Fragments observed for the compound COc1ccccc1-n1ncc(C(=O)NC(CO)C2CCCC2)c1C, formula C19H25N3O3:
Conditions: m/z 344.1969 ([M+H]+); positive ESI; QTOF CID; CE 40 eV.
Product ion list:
dominant (>30%): m/z 215.082
intermediate (5-30%): m/z 148.076, 172.064, 189.103, 200.059
minor (<5%): m/z 174.080, 183.056, 344.198
Collision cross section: 189.3
